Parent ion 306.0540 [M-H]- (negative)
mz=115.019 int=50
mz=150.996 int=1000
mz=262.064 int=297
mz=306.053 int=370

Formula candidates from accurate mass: C15H14ClNO4 (+0.5 ppm), C13H10FN3O5 (+2.7 ppm), C14H9N7S (-8.9 ppm), C8H8F3N7O3 (-9.1 ppm); 64 CHNOPSFCl formulas within 10 ppm
So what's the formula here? C15H14ClNO4
Label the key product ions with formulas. 262.064 C14H13ClNO2-; 150.996 C8H4ClO-; 115.019 C8H3O-
Identify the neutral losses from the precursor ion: CO2 (carbon dioxide) to 262.064
Proposed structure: O=C(O)C1CCCN(C(=O)c2cc3cc(Cl)ccc3o2)C1
Instrument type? Bruker timsTOF Pro 2
Collision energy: stepped 20/40/60 eV
Collision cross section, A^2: 173.7
